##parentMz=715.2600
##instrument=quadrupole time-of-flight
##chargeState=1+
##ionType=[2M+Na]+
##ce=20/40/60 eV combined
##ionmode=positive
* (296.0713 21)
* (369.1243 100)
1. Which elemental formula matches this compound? C18H22N2O3S
2. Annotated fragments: 369.1243 C18H22N2NaO3S+; 296.0713 C15H15NNaO2S+
3. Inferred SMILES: CN(C)C(=O)C(C)(C)NS(=O)(=O)c1ccccc1-c1ccccc1
